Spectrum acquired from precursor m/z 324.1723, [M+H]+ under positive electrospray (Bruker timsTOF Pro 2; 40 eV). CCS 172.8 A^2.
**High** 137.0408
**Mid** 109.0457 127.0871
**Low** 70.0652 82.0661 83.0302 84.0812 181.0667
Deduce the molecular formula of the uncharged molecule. C16H22FN3O3
Proposed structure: Cc1ccc(F)cc1C(=O)N1CCOC(CN(C)CC(N)=O)C1
